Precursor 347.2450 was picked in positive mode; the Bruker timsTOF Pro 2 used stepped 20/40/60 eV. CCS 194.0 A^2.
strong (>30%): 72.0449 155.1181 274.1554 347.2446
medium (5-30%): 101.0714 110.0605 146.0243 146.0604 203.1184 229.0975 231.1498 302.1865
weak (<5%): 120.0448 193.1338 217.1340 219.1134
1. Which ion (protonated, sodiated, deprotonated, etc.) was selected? [M+H]+
2. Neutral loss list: C2H7N (dimethylamine or ethylamine) to 302.1865, C4H11N (diethylamine) to 274.1554
3. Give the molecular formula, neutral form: C19H30N4O2
4. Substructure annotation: amide, aniline nitrogen, urea, benzene ring, piperidine
5. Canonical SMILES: CCN(CC)C(=O)c1ccc(NC2CCN(C(=O)N(C)C)CC2)cc1
